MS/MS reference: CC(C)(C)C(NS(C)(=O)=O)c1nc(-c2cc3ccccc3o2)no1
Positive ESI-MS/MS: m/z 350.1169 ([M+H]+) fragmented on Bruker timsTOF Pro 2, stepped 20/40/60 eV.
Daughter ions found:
{69.0699, 50}(C5H9+)  {78.9846, 22}(CH3O2S+)  {84.0807, 177}(C5H10N+)  {86.0963, 378}(C5H12N+)  {96.0114, 22}(CH6NO2S+)  {108.0114, 73}(C2H6NO2S+)  {118.0416, 38}  {132.0447, 29}  {158.0482, 49}  {159.0551, 102}(C9H7N2O+)  {164.0746, 1000}(C6H14NO2S+)  {166.0715, 57}  {215.0691, 166}  {271.1319, 356}(C15H17N3O2+).
